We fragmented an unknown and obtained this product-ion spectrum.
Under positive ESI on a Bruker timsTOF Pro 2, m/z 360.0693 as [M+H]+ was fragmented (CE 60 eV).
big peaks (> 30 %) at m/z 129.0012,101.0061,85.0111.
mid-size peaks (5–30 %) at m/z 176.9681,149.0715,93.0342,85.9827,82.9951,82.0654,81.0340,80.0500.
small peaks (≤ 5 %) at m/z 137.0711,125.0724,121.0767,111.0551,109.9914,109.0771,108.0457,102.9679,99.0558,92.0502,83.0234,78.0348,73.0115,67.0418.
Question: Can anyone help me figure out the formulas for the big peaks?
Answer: 101.0061 C4H5OS+; 85.0111 C4H5S+; 82.0654 C5H8N+
Question: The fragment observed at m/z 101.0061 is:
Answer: C4H5OS+
Question: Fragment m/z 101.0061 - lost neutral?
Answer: C9H13N3O4S
Question: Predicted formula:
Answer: C13H17N3O5S2
Question: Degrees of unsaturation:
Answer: 7
Question: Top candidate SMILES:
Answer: COc1ccsc1S(=O)(=O)NCC1CCC(c2nc(C)no2)O1
